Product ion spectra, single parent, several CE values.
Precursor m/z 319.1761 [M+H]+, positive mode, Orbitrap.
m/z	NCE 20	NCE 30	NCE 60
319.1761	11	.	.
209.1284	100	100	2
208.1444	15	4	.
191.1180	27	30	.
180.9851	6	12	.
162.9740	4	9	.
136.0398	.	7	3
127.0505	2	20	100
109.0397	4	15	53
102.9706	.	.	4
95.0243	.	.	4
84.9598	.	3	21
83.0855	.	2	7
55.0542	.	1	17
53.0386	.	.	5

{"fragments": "208.1444 C11H18N3O+, 191.1180 C11H15N2O+, 127.0505 C5H7N2O2+, 109.0397 C5H5N2O+, 55.0542 C4H7+", "formula": "C16H22N4O3", "smiles": "Cc1cc(C(=O)NC2CCC(=O)NC2=O)nn1C1CCCCC1"}
